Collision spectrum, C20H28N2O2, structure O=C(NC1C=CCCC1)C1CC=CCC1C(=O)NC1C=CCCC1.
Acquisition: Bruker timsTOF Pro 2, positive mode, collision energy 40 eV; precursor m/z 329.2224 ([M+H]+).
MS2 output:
81.0702 100
152.0715 76
124.0766 18
79.0545 14
77.0388 2
Ion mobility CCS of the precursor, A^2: 187.5
